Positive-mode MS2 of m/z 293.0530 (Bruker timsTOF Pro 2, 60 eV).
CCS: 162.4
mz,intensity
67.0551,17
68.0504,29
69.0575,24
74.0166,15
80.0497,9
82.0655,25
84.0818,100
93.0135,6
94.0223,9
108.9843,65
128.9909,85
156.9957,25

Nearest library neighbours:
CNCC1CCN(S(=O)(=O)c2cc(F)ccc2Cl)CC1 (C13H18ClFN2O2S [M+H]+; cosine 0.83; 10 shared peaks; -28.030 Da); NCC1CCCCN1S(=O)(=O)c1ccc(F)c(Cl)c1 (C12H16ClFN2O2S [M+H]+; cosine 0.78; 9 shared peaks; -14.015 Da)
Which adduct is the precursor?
[M+H]+
Formulas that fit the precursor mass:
C11H14ClFN2O2S (+3.0 ppm), C10H9N6O3P (-5.7 ppm), C8H9F5N2O4 (-8.6 ppm); 68 CHNOPSFCl formulas within 10 ppm
Which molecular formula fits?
C11H14ClFN2O2S
What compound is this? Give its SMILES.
NCC(NS(=O)(=O)c1cc(F)ccc1Cl)C1CC1
